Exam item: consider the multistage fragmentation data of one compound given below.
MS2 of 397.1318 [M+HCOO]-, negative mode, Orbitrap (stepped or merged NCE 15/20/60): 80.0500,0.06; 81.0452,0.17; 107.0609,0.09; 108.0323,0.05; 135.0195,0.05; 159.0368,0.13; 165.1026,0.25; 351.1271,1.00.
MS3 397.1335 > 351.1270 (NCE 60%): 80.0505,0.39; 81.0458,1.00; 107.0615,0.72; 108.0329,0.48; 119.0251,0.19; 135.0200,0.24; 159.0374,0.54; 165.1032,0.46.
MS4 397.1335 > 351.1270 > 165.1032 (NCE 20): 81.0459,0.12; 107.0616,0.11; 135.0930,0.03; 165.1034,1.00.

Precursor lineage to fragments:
C17H19F2N4O5- -(CH2O2)-> C16H17F2N4O3- -(C7H4F2N2O2)-> C9H13N2O-
{"formula": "C16H18F2N4O3", "name": "N-[6-(difluoromethoxy)pyridin-3-yl]-5-methyl-1-(oxan-4-yl)-1H-pyrazole-4-carboxamide", "smiles": "Cc1c(C(=O)Nc2ccc(OC(F)F)nc2)cnn1C1CCOCC1"}
